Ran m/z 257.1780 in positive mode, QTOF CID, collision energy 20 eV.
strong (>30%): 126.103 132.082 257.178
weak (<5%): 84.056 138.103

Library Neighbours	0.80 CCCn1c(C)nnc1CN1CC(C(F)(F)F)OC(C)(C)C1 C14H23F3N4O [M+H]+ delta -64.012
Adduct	[M+H]+
Neutral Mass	256.1699
Formula	C12H21FN4O
Fragments	132.082 C6H11FNO+; 126.103 C6H12N3+; 84.056 C3H6N3+
Smiles	CCCn1c(C)nnc1CN1CC(F)CC1CO
Name	[(2S,4S)-4-fluoro-1-[(5-methyl-4-propyl-4H-1,2,4-triazol-3-yl)methyl]pyrrolidin-2-yl]methanol
